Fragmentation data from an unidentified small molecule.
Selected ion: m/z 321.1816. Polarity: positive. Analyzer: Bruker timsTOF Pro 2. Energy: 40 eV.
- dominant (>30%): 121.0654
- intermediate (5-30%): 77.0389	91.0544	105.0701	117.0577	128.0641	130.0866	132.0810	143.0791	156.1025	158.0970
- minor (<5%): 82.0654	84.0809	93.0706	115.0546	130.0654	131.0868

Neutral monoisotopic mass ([M+H]+): 321.1816 - 1.0073 = 320.1743 Da
Exam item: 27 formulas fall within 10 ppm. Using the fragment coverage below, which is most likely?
C17H24N2O4 +2.2 ppm, 93%
C15H21FN6O -5.5 ppm, 88%
C10H21FN8O3 +7.1 ppm, 92%
C17H25ClN4 -7.7 ppm, 84%
C12H22F2N6O2 -9.1 ppm, 83%
C17H24N2O4 (+2.2 ppm, RDBE 7) gives the best fit to the product ions.
Subformula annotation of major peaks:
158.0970 C11H12N+, loss of C6H13NO4
156.1025 C8H14NO2+, loss of C9H11NO2
132.0810 C9H10N+, loss of C8H15NO4
121.0654 C8H9O+, loss of C9H16N2O3
105.0701 C8H9+, loss of C9H16N2O4
91.0544 C7H7+, loss of C10H18N2O4; benzyl/tropylium
77.0389 C6H5+, loss of C11H20N2O4; phenyl
The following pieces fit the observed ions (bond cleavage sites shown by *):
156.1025 *C1CC(N(CC)CC(=O)O)C1
121.0654 *C(OC)c1ccccc1
91.0544 *C(*)c1ccccc1
77.0389 *c1ccccc1
The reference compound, O=C(O)CN(CC)C1CC(NC(=O)C(OC)c2ccccc2)C1, has the formula C17H24N2O4.
